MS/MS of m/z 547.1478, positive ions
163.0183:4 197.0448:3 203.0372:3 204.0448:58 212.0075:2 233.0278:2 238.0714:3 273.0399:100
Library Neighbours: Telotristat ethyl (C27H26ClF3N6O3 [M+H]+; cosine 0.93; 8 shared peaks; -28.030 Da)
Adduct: [M+H]+
Candidate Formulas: C25H22ClF3N6O3 (+2.1 ppm), C17H31F4N2O9PS (-3.4 ppm), C21H27FN4O10S (-4.9 ppm); 337 CHNOPSFCl formulas within 5 ppm
Formula: C25H22ClF3N6O3
Fragments: 273.0399 C12H9ClF3N2+
Rdbe: 16
Class: Carboxylic acids and derivatives / Amino acids, peptides, and analogues
Name: Telotristat
Smiles: FC(F)(F)C(Oc1cc(-c2ccc(CC(N)C(=O)O)cc2)nc(N)n1)c1ccc(Cl)cc1-n1ccc(C)n1
Instrument: Orbitrap ID-X
Collision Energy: stepped or merged NCE 20/30/60
